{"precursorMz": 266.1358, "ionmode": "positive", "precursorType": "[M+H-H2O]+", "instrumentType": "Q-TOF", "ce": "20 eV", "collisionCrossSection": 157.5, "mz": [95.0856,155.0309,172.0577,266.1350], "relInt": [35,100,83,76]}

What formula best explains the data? C15H19F2NO2
Detected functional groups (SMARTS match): amide, alcohol, benzene ring, aryl fluoride
Identify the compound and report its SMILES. Cc1cc(C(=O)NC2CCCC2(C)CO)c(F)cc1F
Proper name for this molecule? 2,4-difluoro-N-[2-(hydroxymethyl)-2-methylcyclopentyl]-5-methylbenzamide
